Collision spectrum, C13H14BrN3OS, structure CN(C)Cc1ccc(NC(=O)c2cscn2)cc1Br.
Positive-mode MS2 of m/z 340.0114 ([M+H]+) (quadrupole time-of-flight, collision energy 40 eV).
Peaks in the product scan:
83.990: 4, 111.002: 3, 111.986: 100, 184.960: 10, 294.953: 6
Ion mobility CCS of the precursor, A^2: 171.5
